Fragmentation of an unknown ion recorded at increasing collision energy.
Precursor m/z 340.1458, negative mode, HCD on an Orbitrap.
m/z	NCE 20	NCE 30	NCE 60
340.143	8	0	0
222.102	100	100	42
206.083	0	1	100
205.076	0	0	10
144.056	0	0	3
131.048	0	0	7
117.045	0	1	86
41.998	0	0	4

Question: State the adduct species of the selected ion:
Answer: [M-H]-
Question: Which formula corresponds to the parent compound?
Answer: C22H19N3O
Question: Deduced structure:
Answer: O=C(Cc1ccccc1)NC(c1ccccc1)c1nc2ccccc2[nH]1
